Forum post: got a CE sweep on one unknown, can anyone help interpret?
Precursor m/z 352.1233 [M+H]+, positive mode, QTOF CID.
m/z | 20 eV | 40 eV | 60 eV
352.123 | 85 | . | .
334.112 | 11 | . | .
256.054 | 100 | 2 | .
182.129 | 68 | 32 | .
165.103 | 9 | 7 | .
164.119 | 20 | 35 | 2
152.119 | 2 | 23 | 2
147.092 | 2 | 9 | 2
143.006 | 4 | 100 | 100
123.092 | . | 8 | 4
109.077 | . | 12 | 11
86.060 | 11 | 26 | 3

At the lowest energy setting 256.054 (C12H12ClFNO2+) is the base peak; at the highest, 143.006 (C7H5ClF+) is.
1. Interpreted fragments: 334.112 C17H18ClFN3O+, 256.054 C12H12ClFNO2+, 182.129 C9H16N3O+, 164.119 C9H14N3+, 152.119 C8H14N3+, 143.006 C7H5ClF+, 109.077 C6H9N2+, 86.060 C4H8NO+
2. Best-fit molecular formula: C17H19ClFN3O2
3. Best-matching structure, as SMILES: Cc1nn(C)cc1C1OCCC1NC(=O)Cc1ccc(F)cc1Cl
